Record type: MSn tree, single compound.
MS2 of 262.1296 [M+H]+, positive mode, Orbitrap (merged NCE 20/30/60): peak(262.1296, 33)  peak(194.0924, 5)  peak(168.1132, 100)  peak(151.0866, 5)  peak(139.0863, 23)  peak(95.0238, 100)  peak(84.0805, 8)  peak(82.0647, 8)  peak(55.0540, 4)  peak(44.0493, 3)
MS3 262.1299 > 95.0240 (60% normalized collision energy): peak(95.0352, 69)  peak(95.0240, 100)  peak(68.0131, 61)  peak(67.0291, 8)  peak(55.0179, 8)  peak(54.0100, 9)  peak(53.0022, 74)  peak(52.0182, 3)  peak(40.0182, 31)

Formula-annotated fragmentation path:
C12H16N5O2+ -(C8H13N3O)-> C4H3N2O+
FORMULA	C12H15N5O2
SMILES	Cc1noc(C2CCCN(C(=O)c3cn[nH]c3)C2)n1
